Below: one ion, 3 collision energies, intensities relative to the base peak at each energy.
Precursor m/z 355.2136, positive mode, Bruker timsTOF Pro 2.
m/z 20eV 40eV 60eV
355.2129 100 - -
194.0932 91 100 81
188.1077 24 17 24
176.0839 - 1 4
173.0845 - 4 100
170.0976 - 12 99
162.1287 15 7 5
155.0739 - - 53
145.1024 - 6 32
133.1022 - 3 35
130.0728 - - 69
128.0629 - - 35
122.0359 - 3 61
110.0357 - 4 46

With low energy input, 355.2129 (C20H27N4O2+) is the prominent product ion; with high energy input, 173.0845 (C9H9N4+) is.
1. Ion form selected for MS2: [M+H]+
2. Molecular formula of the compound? C20H26N4O2
3. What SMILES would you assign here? Cc1cc(C)c2c(c1)CCN(C(=O)Nc1ccnn1CC1CCOC1)C2
